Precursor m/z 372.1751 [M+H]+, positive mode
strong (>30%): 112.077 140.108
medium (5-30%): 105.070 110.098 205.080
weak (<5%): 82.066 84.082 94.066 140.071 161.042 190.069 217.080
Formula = C20H25N3O2S
Fragments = 205.080 C11H13N2S+; 140.108 C8H14NO+; 112.077 C6H10NO+; 110.098 C7H12N+; 105.070 C8H9+
Rdbe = 10
Smiles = Cc1cccc(Cc2cnc(NC(=O)CN3CCOC4(CCC4)C3)s2)c1
Instrument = Bruker timsTOF Pro 2
Collision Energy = 60 eV
Ccs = 198.6
